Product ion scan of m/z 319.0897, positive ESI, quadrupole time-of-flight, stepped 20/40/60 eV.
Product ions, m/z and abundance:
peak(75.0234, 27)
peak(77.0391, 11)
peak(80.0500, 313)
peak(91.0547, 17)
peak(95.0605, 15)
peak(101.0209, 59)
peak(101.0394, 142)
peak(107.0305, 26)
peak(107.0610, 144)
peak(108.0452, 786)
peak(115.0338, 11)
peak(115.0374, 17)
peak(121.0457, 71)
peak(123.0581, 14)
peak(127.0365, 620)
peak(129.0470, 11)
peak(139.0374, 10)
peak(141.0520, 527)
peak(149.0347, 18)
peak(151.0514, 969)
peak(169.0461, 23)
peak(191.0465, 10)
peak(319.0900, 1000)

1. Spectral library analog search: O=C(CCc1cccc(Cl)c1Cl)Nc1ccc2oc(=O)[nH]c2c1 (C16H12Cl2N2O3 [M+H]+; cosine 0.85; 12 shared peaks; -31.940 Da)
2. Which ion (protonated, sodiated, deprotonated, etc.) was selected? [M+H]+
3. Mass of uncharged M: 318.0816
4. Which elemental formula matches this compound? C16H12F2N2O3
5. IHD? 11
6. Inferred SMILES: O=C(CCc1ccc(F)c(F)c1)Nc1ccc2oc(=O)[nH]c2c1
